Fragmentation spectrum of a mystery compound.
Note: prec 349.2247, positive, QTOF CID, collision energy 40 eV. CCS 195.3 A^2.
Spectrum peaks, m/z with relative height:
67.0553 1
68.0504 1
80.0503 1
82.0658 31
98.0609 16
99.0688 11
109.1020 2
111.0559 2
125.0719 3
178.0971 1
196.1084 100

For [M+H]+ the neutral molecule weighs 349.2247 - 1.0073 = 348.2174.
How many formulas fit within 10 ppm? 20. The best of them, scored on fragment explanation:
C16H33N2O4P -1.1 ppm, 100%
C11H28N10OS +1.7 ppm, 99%
C18H28N4O3 +3.7 ppm, 100%
C13H29ClN8O +6.1 ppm, 99%
Parsimony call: C18H28N4O3 (+3.7 ppm, RDBE 7) beats C16H33N2O4P, which covers the fragments equally but needs more heteroatom kinds.
Fragment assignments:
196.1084 C9H14N3O2+, loss of C9H15NO
98.0609 C5H8NO+, loss of C13H21N3O2
82.0658 C5H8N+, loss of C13H21N3O3
Which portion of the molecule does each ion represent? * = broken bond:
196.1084 *CN1CC(O)C(Oc2cnn(C)c2)C1
98.0609 *CN1CC(*)C(O)C1
What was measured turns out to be Cn1cc(OC2CN(CC(=O)NCCC3=CCCCC3)CC2O)cn1, i.e. C18H28N4O3.
